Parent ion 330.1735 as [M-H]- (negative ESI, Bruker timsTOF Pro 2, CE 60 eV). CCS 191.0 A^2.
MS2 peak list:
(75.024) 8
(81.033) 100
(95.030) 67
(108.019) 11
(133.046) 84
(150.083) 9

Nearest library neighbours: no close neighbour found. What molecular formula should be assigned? C17H22FN5O. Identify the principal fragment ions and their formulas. 133.046 C9H6F-; 108.019 C4H2N3O-; 95.030 C6H4F-; 75.024 C6H3-. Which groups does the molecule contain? tertiary amine, urea, benzene ring, pyrazole, aryl fluoride. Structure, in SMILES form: CN(C)CCn1cc(NC(=O)NC2CCc3cc(F)ccc32)cn1.
